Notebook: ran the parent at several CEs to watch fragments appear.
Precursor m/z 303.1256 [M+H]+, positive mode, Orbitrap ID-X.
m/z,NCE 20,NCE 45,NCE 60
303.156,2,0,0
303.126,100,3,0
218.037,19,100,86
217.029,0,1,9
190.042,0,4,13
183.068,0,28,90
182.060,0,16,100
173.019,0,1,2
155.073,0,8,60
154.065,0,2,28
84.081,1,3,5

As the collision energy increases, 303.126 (C17H20ClN2O+) gives way to 182.060 (C12H8NO+) as the dominant ion.
1. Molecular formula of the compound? C17H19ClN2O
2. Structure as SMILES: Clc1ccccc1Oc1ncccc1CN1CCCCC1
